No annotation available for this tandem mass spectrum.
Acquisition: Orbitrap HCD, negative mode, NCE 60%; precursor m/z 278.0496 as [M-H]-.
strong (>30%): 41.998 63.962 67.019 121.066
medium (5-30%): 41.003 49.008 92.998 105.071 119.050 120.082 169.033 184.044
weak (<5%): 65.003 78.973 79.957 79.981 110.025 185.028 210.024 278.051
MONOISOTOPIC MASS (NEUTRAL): 279.0565. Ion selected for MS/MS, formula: C13H12NO4S-. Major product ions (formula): 184.044 C8H10NO2S-; 67.019 C4H3O-; 63.962 O2S-; 49.008 C4H-; 41.998 CNO-. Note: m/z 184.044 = C8H10NO2S-. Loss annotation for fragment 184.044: C5H2O2. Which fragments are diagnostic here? 41.998 = cyanate. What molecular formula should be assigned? C13H13NO4S. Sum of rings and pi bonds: 8. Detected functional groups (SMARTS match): amide; sulfonamide; benzene ring; furan. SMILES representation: Cc1ccc(S(=O)(=O)NC(=O)c2ccco2)cc1C.
